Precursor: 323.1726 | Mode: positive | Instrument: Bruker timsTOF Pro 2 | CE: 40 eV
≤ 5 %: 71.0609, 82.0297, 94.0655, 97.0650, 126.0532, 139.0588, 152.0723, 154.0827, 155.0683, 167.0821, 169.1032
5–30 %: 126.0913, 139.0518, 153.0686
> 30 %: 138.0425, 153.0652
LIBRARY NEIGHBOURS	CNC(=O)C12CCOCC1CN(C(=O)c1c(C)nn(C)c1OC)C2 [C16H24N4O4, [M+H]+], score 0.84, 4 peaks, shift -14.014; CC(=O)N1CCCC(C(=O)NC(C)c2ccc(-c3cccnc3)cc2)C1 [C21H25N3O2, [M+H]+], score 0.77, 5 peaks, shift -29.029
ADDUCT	[M+H]+
CANDIDATE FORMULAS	C13H27N2O5P (-1.4 ppm), C15H22N4O4 (+3.8 ppm), C12H26N4O4S (-6.7 ppm), C12H24ClFN6O (-9.6 ppm); 29 CHNOPSFCl formulas within 10 ppm
FORMULA	C15H22N4O4
FRAGMENTS	167.0821 C8H11N2O2+, 153.0652 C7H9N2O2+, 139.0518 C6H7N2O2+, 138.0425 C6H6N2O2+, 126.0913 C7H12NO+
SMILES	COc1c(C(=O)N2CC3COCCC3(C(N)=O)C2)c(C)nn1C
